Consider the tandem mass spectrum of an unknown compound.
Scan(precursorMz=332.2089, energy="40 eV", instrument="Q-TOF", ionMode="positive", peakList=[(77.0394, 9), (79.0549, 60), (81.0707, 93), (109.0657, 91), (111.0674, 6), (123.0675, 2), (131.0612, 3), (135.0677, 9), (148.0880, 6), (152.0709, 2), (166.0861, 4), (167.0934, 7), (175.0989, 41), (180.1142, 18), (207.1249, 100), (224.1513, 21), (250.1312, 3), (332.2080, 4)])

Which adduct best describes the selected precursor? [M+H]+. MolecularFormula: C17H25N5O2. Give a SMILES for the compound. COC1CC(CNC(=O)C(C)=C2CCC2)N(c2cc(N)ncn2)C1.
